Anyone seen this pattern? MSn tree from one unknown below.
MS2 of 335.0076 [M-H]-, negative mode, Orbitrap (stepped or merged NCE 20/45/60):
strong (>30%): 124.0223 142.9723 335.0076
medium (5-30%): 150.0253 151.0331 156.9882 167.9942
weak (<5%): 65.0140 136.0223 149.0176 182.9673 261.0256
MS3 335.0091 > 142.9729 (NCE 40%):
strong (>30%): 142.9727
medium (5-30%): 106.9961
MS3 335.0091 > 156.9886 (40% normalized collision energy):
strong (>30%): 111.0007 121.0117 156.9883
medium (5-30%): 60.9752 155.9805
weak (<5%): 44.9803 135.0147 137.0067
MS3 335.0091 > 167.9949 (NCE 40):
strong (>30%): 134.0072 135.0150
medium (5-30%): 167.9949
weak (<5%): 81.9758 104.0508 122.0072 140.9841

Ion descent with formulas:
C15H12ClN2OS2- -(C9H8N2OS)-> C6H4ClS-
C15H12ClN2OS2- -(C8H6N2OS)-> C7H6ClS-
C15H12ClN2OS2- -(C8H6ClNO)-> C7H6NS2-
Q: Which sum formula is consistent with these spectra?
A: C15H13ClN2OS2
Q: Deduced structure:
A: C(Sc1ccc(Cl)cc1)C(=O)Nc1sc(C)c(C)c1C#N
